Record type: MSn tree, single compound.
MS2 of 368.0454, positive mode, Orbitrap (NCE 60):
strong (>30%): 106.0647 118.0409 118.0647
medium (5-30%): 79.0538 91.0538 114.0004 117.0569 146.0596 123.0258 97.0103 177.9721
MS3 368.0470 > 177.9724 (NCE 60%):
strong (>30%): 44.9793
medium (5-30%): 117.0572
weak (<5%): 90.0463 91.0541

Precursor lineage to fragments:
C15H15ClN3O4S+ -(C10H10N2O2)-> C5H5ClNO2S+
adduct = [M+H]+
formula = C15H14ClN3O4S
class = Organic acids and derivatives > Carboxylic acids and derivatives > Amino acids, peptides, and analogues
name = cefaclor
smiles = NC(C(=O)NC1C(=O)N2C(C(=O)O)=C(Cl)CSC12)c1ccccc1
